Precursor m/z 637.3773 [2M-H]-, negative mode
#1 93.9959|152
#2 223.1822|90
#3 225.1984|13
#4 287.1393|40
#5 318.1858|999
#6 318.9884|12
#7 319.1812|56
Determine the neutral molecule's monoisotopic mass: 319.1930
What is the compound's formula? C14H29N3O3S
Sum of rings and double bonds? 2
Which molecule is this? N-[4-(2-methylbutan-2-yl)cyclohexyl]-2-[(methylsulfamoyl)amino]acetamide
Resolved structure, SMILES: CCC(C)(C)C1CCC(NC(=O)CNS(=O)(=O)NC)CC1
Instrument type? Bruker timsTOF Pro 2
Energy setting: 40 eV
CCS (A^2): 266.2
